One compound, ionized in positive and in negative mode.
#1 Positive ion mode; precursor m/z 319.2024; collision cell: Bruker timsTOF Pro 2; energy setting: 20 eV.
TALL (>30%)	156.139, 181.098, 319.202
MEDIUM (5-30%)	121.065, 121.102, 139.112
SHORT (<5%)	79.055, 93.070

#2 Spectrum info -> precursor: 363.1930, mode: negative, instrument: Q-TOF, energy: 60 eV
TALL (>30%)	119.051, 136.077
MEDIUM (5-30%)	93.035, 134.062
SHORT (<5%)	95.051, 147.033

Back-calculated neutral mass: 318.1951 from 319.2024 as [M+H]+, 318.1948 from 363.1930 as [M+HCOO]-.
1. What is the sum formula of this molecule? C18H26N2O3
2. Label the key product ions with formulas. from the [M+HCOO]- precursor, 136.077 C8H10NO-, 134.062 C8H8NO-, 119.051 C8H7O-, 93.035 C6H5O-
3. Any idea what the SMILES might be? CC(NC(=O)NC1CCOC12CCCCC2)c1cccc(O)c1
